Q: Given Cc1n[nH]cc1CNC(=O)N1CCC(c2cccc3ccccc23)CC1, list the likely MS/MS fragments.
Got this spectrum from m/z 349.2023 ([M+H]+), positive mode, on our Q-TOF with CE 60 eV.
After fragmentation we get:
83.0609 71 C4H7N2+
84.0812 3 C5H10N+
95.0610 36 C5H7N2+
115.0548 7
127.0548 4 C10H7+
141.0703 100 C11H9+
151.0540 2 C12H7+
152.0625 16 C12H8+
153.0702 29 C12H9+
155.0508 2
155.0849 3 C12H11+
165.0704 53 C13H9+
167.0853 35 C13H11+
178.0780 7 C14H10+
179.0854 11 C14H11+
180.0934 15 C14H12+
193.1019 4 C15H13+
195.0685 4
